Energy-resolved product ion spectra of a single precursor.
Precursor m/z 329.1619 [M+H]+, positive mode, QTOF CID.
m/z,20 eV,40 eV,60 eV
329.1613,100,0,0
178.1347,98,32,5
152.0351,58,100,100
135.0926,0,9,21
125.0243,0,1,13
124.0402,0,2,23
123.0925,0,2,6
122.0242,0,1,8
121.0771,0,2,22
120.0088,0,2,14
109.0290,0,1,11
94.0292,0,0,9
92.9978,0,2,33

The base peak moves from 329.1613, C17H21N4O3+, at the lowest energy to 152.0351, C7H6NO3+, at the highest.
Which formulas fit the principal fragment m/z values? 178.1347 C10H16N3+; 152.0351 C7H6NO3+; 135.0926 C8H11N2+; 124.0402 C6H6NO2+; 121.0771 C7H9N2+; 120.0088 C6H2NO2+; 109.0290 C6H5O2+; 92.9978 C5HO2+
Which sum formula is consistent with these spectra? C17H20N4O3
Suggested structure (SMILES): COc1cc(=O)[nH]cc1C(=O)N1CCN(c2cnccc2C)CC1
What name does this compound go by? 4-methoxy-5-[4-(4-methylpyridin-3-yl)piperazine-1-carbonyl]-1,2-dihydropyridin-2-one
